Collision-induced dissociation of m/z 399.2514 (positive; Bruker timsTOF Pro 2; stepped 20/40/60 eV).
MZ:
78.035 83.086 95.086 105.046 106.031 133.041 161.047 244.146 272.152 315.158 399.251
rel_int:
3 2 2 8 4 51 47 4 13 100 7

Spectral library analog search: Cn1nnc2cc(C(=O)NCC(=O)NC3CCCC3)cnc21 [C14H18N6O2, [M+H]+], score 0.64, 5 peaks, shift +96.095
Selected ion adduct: [M+H]+
Formulas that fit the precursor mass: C15H36Cl2N8 (+0.3 ppm), C23H33F3O2 (+2.2 ppm), C21H30N6O2 (+2.8 ppm), C22H35FO5 (-6.9 ppm), C29H31F (+7.9 ppm); 55 CHNOPSFCl formulas within 10 ppm
Which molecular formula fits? C21H30N6O2
Predicted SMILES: C=C(C)C(C)(C)C(=O)NC1CCCCCN(C(=O)c2cnc3c(c2)nnn3C)C1
Which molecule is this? 2,2,3-trimethyl-N-(1-{3-methyl-3H-[1,2,3]triazolo[4,5-b]pyridine-6-carbonyl}azocan-3-yl)but-3-enamide
